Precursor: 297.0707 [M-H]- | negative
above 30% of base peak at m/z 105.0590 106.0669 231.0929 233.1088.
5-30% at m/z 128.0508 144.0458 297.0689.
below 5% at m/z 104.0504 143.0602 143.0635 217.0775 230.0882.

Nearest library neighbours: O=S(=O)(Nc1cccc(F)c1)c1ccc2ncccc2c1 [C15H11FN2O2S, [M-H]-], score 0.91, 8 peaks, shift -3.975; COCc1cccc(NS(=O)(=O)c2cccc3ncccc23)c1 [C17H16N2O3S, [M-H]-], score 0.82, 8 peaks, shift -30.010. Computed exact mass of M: 298.0776. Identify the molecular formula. C16H14N2O2S. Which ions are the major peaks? 128.0508 C9H6N-; 106.0669 C7H8N-; 105.0590 C7H7N-. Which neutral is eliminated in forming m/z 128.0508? C7H7NO2S. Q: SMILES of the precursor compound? Cc1ccc(NS(=O)(=O)c2cccc3cnccc23)cc1. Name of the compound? N-(4-methylphenyl)isoquinoline-5-sulfonamide. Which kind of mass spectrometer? Bruker timsTOF Pro 2. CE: 40 eV. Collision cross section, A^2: 167.1.
